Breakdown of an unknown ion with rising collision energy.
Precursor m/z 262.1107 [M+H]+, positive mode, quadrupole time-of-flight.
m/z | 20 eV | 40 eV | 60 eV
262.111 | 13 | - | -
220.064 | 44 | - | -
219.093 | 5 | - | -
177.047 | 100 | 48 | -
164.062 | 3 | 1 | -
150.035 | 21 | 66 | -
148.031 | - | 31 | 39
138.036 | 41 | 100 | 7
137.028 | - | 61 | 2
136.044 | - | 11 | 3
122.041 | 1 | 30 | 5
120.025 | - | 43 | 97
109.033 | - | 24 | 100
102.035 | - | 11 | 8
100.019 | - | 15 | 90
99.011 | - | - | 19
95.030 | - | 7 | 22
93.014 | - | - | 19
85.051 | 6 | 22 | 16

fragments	220.064 C9H7FN5O+; 150.035 C8H5FNO+; 138.036 C7H5FNO+; 122.041 C7H5FN+; 120.025 C7H3FN+; 109.033 C6H4FN+; 100.019 C7H2N+; 95.030 C6H4F+
formula	C12H12FN5O
smiles	CCCn1nnnc1COc1ccc(C#N)c(F)c1
